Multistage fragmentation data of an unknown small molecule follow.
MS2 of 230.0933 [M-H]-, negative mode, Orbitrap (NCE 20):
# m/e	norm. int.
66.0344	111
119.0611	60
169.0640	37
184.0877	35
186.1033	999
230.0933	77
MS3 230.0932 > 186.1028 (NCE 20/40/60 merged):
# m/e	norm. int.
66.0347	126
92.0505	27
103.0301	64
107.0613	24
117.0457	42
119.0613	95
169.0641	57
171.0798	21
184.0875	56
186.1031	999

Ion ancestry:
C12H12N3O2- -(CO2)-> C11H12N3-
1. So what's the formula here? C12H13N3O2
2. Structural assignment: Cc1cnc2c(c1)c(C1CC1)nn2CC(=O)O
